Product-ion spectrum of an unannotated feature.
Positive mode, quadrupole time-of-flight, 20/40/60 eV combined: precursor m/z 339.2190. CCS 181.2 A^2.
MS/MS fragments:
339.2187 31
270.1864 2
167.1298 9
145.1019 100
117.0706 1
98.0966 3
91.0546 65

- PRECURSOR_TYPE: [M+H]+
- Which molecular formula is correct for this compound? C20H26N4O
- Please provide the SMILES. O=C(N1CCCC(Cn2cncn2)C1)C1(c2ccccc2)CCCC1
- Which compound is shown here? 1-(1-phenylcyclopentanecarbonyl)-3-[(1H-1,2,4-triazol-1-yl)methyl]piperidine
